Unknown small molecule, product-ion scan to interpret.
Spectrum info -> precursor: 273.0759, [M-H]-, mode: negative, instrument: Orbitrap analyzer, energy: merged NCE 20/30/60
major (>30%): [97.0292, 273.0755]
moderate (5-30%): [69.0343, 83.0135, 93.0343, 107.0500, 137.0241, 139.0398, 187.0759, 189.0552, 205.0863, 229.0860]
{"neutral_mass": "274.0841", "fragments": "229.0860 C14H13O3-, 205.0863 C12H13O3-, 187.0759 C12H11O2-, 139.0398 C7H7O3-, 137.0241 C7H5O3-, 107.0500 C7H7O-, 97.0292 C5H5O2-, 93.0343 C6H5O-", "formula": "C15H14O5", "rdbe": "9", "np_class": "Shikimates and Phenylpropanoids; Flavonoids", "groups": "phenol; alcohol; benzene ring", "smiles": "c1cc(O)ccc1C1Oc2cc(O)cc(O)c2CC1O", "name": "(+)-Afzelechin", "reported_from": "Prunus persica, Cassia fistula, Camellia sinensis, Corymbia calophylla and others"}
